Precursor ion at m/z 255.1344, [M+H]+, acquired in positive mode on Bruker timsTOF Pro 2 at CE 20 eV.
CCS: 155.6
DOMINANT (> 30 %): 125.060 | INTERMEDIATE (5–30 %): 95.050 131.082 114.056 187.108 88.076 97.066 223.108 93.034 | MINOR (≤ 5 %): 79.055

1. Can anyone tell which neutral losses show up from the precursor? CH4O (methanol) to 223.108
2. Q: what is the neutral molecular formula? C12H18N2O4
3. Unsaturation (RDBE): 5
4. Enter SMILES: COCC(NC(=O)N1CCOCC1)c1ccco1
5. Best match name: N-[1-(furan-2-yl)-2-methoxyethyl]morpholine-4-carboxamide
